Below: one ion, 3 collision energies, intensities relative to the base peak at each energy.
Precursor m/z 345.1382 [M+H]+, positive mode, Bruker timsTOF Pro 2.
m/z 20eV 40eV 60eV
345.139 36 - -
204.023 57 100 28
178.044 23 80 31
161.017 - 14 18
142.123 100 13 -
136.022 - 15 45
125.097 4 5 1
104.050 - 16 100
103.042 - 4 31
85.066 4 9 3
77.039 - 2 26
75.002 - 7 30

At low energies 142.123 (C8H16NO+) dominates the spectrum; 104.050 (C7H6N+) does so at high energies.
{"fragments": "204.023 C9H6N3OS+, 178.044 C8H8N3S+, 161.017 C8H5N2S+, 142.123 C8H16NO+, 104.050 C7H6N+, 103.042 C7H5N+, 77.039 C6H5+", "formula": "C17H20N4O2S", "smiles": "O=C(Nc1nnc(-c2ccccc2)s1)NC1(C2CCCCO2)CC1"}
